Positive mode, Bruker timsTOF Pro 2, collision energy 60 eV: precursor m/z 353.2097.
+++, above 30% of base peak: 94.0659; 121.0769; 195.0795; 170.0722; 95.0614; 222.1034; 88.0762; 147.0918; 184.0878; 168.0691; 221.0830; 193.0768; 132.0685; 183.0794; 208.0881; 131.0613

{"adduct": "[M+H]+", "neutral_mass": "352.2012", "formula": "C19H24N6O", "rdbe": "11", "groups": "tertiary amine; aniline nitrogen; nitrile; pyridine; piperidine; morpholine; pyrazole", "smiles": "N#Cc1ncccc1N1CCCC(c2[nH]ncc2CN2CCOCC2)C1", "name": "3-(3-{4-[(morpholin-4-yl)methyl]-1H-pyrazol-5-yl}piperidin-1-yl)pyridine-2-carbonitrile"}
